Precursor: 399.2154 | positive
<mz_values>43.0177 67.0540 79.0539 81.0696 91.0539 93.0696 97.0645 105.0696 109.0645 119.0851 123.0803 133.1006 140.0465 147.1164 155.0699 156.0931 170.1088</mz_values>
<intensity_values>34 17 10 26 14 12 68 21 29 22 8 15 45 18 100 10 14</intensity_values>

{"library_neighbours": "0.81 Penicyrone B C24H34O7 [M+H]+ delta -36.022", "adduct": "[M+H-2H2O]+", "formula": "C24H34O7", "fragments": "155.0699 C8H11O3+; 140.0465 C7H8O3+; 119.0851 C9H11+; 109.0645 C7H9O+; 105.0696 C8H9+; 97.0645 C6H9O+; 81.0696 C6H9+; 43.0177 C2H3O+", "class": "Lipids and lipid-like molecules > Fatty Acyls > Fatty alcohols", "smiles": "COc1c(C)c(C(C)(O)C(O)C(C)=CC(C)=CC2(C)OC(C)C3(C)OC23)oc(=O)c1C", "name": "Verrucosidinol", "reported_from": "Penicillium aurantiogriseum", "instrument": "Orbitrap ID-X", "collision_energy": "NCE 60%"}
